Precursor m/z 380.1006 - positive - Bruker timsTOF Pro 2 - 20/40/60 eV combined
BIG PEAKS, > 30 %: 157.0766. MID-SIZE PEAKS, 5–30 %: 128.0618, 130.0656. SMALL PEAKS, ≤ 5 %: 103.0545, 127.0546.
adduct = [M+H]+
formula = C19H17N5S2
smiles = c1csc(-c2nnc(SCc3ccc(-n4cccn4)cc3)n2C2CC2)c1
